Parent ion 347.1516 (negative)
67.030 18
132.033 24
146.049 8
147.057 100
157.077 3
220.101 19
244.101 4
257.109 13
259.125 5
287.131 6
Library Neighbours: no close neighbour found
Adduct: [M-H]-
Neutral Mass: 348.1586
Formula: C20H20N4O2
Smiles: c1(C(=O)Nc2cc(C)ccc2NC(C)=O)ccc(Cn2cccn2)cc1
Name: N-(2-acetamido-5-methylphenyl)-4-[(1H-pyrazol-1-yl)methyl]benzamide
Instrument: Bruker timsTOF Pro 2
Collision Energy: 60 eV
Ccs: 194.2
